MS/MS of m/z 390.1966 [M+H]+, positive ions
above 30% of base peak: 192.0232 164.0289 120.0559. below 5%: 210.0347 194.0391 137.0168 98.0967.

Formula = C19H27N5O2S
Fragments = 194.0391 C8H8N3OS+, 192.0232 C8H6N3OS+, 164.0289 C7H6N3S+, 137.0168 C6H5N2S+, 98.0967 C6H12N+
Smiles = Cn1cc(-c2nc(C(=O)N3CCCC(CNC(=O)C(C)(C)C)C3)cs2)cn1
Instrument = Bruker timsTOF Pro 2
Collision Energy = 60 eV
Ccs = 191.9
